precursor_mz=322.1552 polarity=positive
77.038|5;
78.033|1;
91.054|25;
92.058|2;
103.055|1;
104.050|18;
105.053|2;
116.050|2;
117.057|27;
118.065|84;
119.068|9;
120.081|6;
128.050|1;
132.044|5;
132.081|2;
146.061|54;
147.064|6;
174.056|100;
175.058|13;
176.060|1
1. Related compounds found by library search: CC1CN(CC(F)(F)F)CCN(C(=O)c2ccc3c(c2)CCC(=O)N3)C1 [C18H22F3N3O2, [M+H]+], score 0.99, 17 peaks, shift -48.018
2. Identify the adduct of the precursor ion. [M+H]+
3. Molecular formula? C19H19N3O2
4. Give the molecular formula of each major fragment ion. 174.056 C10H8NO2+, 146.061 C9H8NO+, 118.065 C8H8N+
5. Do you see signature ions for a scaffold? 91.054 = benzyl/tropylium; 77.038 = phenyl
6. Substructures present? amide; lactam; secondary amine; benzene ring
7. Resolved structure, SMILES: O=C1CCc2cc(C(=O)Nc3ccc4c(c3)CNCC4)ccc2N1
8. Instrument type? Bruker timsTOF Pro 2
9. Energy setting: 60 eV
10. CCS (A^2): 197.6
